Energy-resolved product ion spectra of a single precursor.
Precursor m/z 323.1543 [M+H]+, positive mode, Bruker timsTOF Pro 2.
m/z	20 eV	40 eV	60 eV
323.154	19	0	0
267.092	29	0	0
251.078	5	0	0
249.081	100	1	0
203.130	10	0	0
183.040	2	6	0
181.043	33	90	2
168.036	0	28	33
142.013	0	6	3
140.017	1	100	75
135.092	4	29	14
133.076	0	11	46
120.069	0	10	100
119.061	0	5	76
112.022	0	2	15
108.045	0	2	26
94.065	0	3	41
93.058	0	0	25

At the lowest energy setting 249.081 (C11H13N4OS+) is the base peak; at the highest, 120.069 (C7H8N2+) is.
{"fragments": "267.092 C11H15N4O2S+, 249.081 C11H13N4OS+, 181.043 C8H9N2OS+, 168.036 C7H8N2OS+, 135.092 C8H11N2+, 133.076 C8H9N2+, 120.069 C7H8N2+, 119.061 C7H7N2+", "formula": "C15H22N4O2S", "smiles": "CN(CCn1cccn1)c1ccc(S(=O)(=O)C(C)(C)C)nc1"}
